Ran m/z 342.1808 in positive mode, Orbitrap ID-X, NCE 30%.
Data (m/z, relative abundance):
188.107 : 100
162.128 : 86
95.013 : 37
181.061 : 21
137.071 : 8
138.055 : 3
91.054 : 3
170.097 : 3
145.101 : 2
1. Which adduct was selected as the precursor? [M+H]+
2. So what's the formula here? C19H23N3O3
3. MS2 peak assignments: 188.107 C12H14NO+, 181.061 C8H9N2O3+, 162.128 C11H16N+, 137.071 C7H9N2O+, 95.013 C5H3O2+
4. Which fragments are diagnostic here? 91.054 = benzyl/tropylium
5. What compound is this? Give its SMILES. O=C(NCCNC(=O)N1CCCC1Cc1ccccc1)c1ccco1
